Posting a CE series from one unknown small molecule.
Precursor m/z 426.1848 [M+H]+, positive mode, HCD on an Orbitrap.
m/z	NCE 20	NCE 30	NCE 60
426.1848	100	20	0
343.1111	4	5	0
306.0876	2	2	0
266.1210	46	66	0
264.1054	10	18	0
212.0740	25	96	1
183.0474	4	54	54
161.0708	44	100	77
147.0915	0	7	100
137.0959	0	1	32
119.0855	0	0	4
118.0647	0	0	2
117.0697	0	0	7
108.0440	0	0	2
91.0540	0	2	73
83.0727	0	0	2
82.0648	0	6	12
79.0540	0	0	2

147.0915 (C9H11N2+) becomes the base peak at high energy, while 426.1848 (C23H28N3O3S+) holds that role at low energy.
Fragment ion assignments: 266.1210 C14H20NO2S+, 264.1054 C14H18NO2S+, 212.0740 C10H14NO2S+, 183.0474 C9H11O2S+, 161.0708 C9H9N2O+, 147.0915 C9H11N2+, 91.0540 C7H7+, 82.0648 C5H8N+
Which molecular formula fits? C23H27N3O3S
What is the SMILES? CCCc1ccc(S(=O)(=O)N2CCC(n3cnc4c(C)cccc4c3=O)CC2)cc1
What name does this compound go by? 8-METHYL-3-[1-(4-PROPYLBENZENESULFONYL)PIPERIDIN-4-YL]-3,4-DIHYDROQUINAZOLIN-4-ONE
